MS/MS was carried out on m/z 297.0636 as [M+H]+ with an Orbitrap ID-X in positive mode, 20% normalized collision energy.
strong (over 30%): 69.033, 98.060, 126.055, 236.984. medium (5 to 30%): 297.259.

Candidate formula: C13H13ClN2O4
Annotated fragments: 126.055 C6H8NO2+; 98.060 C5H8NO+; 69.033 C4H5O+
What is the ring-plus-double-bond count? 8
Structure, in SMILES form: O=C(CNC(=O)C1CC1)Nc1ccc(Cl)c(C(=O)O)c1
